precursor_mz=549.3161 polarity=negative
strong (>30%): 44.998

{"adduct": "[M+HCOO]-", "formula": "C24H40N8O4", "precursor_ion": "C25H41N8O6-", "smiles": "c1(N(CCO)CCO)nc(N2CCCCC2)c2nc(N(CCO)CCO)nc(N3CCCCC3)c2n1", "name": "dipyridamole", "main_genus": "Prangos", "instrument": "Orbitrap ID-X", "collision_energy": "stepped or merged NCE 15/20/60"}
